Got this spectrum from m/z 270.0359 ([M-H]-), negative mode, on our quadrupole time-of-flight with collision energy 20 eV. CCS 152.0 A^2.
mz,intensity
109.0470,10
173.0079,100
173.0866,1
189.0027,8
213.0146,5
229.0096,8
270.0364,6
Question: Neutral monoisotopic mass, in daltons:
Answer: 271.0427
Question: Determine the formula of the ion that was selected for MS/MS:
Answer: C10H9FN3O3S-
Question: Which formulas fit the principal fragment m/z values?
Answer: 173.0079 C7H6FO2S-, 109.0470 C7H6F-
Question: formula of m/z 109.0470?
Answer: C7H6F-
Question: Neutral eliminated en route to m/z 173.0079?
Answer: C3H3N3O
Question: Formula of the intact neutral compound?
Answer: C10H10FN3O3S
Question: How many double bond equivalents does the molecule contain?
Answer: 7
Question: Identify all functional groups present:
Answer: sulfonamide; benzene ring; aryl fluoride
Question: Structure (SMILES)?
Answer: Cc1cc(F)ccc1S(=O)(=O)Nc1nonc1C
